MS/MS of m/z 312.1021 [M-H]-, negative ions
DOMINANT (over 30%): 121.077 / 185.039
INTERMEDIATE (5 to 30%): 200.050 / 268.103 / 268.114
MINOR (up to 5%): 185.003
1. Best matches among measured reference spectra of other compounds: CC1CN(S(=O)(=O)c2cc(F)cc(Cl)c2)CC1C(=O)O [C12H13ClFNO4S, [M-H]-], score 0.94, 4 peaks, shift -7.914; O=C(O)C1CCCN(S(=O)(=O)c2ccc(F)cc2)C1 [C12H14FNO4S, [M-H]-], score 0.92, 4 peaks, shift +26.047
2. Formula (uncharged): C13H19N3O4S
3. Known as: rac-(3R,4R)-1-{[6-(dimethylamino)pyridin-3-yl]sulfonyl}-4-methylpyrrolidine-3-carboxylic acid
4. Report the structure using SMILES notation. CC1CN(S(=O)(=O)c2ccc(N(C)C)nc2)CC1C(=O)O
5. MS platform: Bruker timsTOF Pro 2
6. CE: 40 eV
7. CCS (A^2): 186.3
